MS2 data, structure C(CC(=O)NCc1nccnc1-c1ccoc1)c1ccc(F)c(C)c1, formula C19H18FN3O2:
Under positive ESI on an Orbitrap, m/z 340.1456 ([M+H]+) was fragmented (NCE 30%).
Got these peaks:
strong (>30%): 159.0548 176.0816
medium (5-30%): 123.0600 131.0600 137.0757
weak (<5%): 340.1449
